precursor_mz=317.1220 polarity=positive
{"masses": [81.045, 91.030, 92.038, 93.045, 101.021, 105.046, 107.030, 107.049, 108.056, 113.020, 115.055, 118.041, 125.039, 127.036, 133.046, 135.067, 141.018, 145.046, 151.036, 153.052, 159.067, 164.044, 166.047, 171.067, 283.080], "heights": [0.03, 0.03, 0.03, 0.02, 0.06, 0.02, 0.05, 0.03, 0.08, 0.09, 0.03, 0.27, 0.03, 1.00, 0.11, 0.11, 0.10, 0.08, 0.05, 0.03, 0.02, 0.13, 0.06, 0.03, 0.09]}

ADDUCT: [M+H]+
CANDIDATE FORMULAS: C13H15F3N4O2 (0.0 ppm), C11H12N10O2 (+0.8 ppm), C16H14F2N4O (+3.7 ppm); 53 CHNOPSFCl formulas within 10 ppm
FORMULA: C16H14F2N4O
FRAGMENTS: 283.080 C15H9F2N4+; 164.044 C10H6F2+; 145.046 C7H7F2O+; 127.036 C7H5F2+; 113.020 C6H3F2+
GROUPS: benzene ring, pyrimidine, aryl fluoride
SMILES: Fc1ccc(C2OCCC2Nc2ncnc3[nH]ccc23)cc1F
INSTRUMENT: Bruker timsTOF Pro 2
COLLISION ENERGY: 60 eV
CCS: 170.7
